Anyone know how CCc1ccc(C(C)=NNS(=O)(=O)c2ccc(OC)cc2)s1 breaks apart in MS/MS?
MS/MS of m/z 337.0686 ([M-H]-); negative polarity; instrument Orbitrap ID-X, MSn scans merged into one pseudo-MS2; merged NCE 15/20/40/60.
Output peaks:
|Ion m/z|Rel. Int.|
|:---|:---|
|63.962|53|
|92.027|33|
|93.034|5|
|107.050|11|
|108.022|8|
|123.045|2|
|155.989|15|
|171.012|100|
